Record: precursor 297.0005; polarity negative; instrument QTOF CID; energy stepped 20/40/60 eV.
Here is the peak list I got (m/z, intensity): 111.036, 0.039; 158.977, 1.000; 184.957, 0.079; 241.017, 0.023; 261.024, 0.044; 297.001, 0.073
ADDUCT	[M-H]-
NEUTRAL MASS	298.0076
PRECURSOR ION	C13H8Cl2FN2O-
FRAGMENTS	261.024 C13H7ClFN2O-, 184.957 C8H3Cl2O-, 158.977 C7H5Cl2-
NEUTRAL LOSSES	ClH (hydrogen chloride) to 261.024
FORMULA	C13H9Cl2FN2O
RDBE	9
SMILES	O=C(Cc1cc(Cl)ccc1Cl)Nc1ccncc1F
